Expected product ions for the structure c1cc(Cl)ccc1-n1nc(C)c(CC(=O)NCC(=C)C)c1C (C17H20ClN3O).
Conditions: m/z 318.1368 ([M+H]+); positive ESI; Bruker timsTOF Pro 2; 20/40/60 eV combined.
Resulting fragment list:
110.9997 5 C6H4Cl+
115.0545 9
142.0657 6
143.0731 23
152.0264 9
164.0265 4
167.0732 3 C12H9N+
169.0775 4
177.0317 6
178.0422 18
179.0391 5
183.0919 8 C12H11N2+
184.0986 4 C12H12N2+
204.0487 3
205.0498 3
219.0687 81 C12H12ClN2+
247.0633 4 C13H12ClN2O+
318.1373 100 C17H21ClN3O+
Collision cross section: 183.1
